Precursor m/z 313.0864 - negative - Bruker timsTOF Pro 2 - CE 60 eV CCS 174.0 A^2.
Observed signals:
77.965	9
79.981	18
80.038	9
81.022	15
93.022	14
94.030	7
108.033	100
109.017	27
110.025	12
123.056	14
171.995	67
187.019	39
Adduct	[M-H]-
Neutral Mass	314.0936
Precursor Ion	C13H17N2O5S-
Formula	C13H18N2O5S
Smiles	COc1cncc(S(=O)(=O)NC2CCCC(C(=O)O)C2)c1
